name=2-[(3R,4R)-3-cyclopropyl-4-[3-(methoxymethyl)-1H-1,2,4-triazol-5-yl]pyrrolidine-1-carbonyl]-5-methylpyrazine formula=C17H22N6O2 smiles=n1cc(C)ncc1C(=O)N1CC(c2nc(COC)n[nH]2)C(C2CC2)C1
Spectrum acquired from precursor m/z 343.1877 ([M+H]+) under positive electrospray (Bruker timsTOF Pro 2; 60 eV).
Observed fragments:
>30% at m/z 93.0458.
5-30% at m/z 77.0389 91.0547 118.0656 147.0810.
<5% at m/z 80.0503 121.0403 130.0658.
CCS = 182.7
